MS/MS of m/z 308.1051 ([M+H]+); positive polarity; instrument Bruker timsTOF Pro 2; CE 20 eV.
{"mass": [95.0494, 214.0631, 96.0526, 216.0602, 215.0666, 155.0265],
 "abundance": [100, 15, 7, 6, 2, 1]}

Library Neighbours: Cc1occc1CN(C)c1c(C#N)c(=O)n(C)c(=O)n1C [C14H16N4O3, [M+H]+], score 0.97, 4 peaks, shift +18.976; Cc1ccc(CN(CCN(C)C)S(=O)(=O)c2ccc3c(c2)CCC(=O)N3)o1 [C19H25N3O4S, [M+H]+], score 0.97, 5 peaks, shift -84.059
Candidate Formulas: C16H18ClNO3 (+1.0 ppm), C12H19FNO5P (-2.2 ppm), C15H15F2N3S (+7.6 ppm); 48 CHNOPSFCl formulas within 10 ppm
Formula: C16H18ClNO3
Fragments: 214.0631 C10H13ClNO2+, 95.0494 C6H7O+
Smiles: c1cc(CC(=O)N(C)Cc2ccc(C)o2)cc(OC)c1Cl
Name: 2-(4-chloro-3-methoxyphenyl)-N-methyl-N-[(5-methylfuran-2-yl)methyl]acetamide
